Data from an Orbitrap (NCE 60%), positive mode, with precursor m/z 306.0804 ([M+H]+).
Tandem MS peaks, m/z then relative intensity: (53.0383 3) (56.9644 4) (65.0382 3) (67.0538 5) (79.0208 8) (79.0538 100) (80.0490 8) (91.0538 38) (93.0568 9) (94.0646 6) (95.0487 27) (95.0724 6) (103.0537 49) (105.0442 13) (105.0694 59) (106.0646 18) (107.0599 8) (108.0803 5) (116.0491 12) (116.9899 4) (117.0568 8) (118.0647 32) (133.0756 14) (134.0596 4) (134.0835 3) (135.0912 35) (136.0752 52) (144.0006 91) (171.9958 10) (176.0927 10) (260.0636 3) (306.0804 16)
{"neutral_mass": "305.0731", "precursor_ion": "C15H14ClFN3O+", "fragments": "144.0006 C6H4ClFN+, 135.0912 C8H11N2+, 118.0647 C8H8N+", "formula": "C15H13ClFN3O", "rdbe": "10", "groups": "amide; benzene ring; aryl fluoride; aryl chloride", "smiles": "O=C(Nc1ccc(Cl)c(F)c1)c1cc2c(nn1)CCCC2"}
